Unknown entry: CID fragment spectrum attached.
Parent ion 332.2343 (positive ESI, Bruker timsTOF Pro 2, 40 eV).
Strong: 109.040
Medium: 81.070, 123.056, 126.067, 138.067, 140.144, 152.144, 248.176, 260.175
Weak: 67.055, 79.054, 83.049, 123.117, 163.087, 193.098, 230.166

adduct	[M+H]+
neutral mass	331.2260
formula	C19H29N3O2
smiles	N1(C(=O)c2cc(C)nn2C2CCOCC2)CCCC2CCCCC21
